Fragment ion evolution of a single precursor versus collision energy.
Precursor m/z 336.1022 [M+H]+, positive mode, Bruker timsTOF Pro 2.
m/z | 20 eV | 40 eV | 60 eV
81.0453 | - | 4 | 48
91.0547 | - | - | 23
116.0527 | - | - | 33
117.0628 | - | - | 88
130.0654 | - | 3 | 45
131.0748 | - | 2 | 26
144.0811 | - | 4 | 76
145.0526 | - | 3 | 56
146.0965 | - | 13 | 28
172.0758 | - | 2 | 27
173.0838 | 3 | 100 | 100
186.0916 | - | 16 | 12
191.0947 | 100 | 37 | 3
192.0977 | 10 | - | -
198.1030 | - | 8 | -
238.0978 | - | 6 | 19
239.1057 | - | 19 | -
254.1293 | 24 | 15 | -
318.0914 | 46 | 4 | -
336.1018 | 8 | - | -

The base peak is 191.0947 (C11H13NO2+) when the collision energy is low and 173.0838 (C11H11NO+) when it is high.
Annotated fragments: 318.0914 C15H16N3O3S+, 191.0947 C11H13NO2+, 173.0838 C11H11NO+, 172.0758 C11H10NO+, 146.0965 C10H12N+, 145.0526 C9H7NO+, 144.0811 C10H10N+, 130.0654 C9H8N+
Which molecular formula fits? C15H17N3O4S
Connectivity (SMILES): C1CCc2cc(NS(=O)(=O)c3ccnn3C)c(C(=O)O)cc2C1
